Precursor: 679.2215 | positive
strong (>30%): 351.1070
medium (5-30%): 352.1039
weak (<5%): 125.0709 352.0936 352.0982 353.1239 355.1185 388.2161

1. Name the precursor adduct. [2M+Na]+
2. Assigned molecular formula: C16H16N4O4
3. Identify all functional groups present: carboxylic acid; amide; benzene ring; pyrimidine
4. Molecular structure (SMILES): Cc1nccc(C(=O)Nc2ccc(C(=O)NCCC(=O)O)cc2)n1
5. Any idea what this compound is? 3-{[4-(2-methylpyrimidine-4-amido)phenyl]formamido}propanoic acid
6. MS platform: Bruker timsTOF Pro 2
7. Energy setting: stepped 20/40/60 eV
8. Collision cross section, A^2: 253.8
